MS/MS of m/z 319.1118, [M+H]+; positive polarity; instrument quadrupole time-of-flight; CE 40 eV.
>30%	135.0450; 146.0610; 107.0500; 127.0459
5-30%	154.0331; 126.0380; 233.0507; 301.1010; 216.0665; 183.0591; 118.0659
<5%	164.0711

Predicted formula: C16H18N2O3S. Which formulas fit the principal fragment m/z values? 301.1010 C16H17N2O2S+; 183.0591 C8H11N2OS+; 154.0331 C7H8NOS+; 146.0610 C9H8NO+; 135.0450 C8H7O2+; 127.0459 C6H9NS+; 126.0380 C6H8NS+; 107.0500 C7H7O+. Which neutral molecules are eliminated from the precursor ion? H2O (water) to 301.1010. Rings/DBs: 9. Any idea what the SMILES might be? CCCc1ncc(C(=O)N(C)Cc2ccc(C(=O)O)cc2)s1. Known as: 4-{[N-methyl-1-(2-propyl-1,3-thiazol-5-yl)formamido]methyl}benzoic acid.
